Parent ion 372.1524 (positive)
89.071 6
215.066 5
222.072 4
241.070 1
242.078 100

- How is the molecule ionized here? [M+H]+
- State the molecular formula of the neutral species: C20H19F2N3O2
- Write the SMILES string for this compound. CNC(=O)CNC(=O)CCc1c(-c2ccc(F)cc2)[nH]c2ccc(F)cc12
- Which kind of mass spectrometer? Bruker timsTOF Pro 2
- Collision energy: 40 eV
- Collision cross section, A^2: 177.5
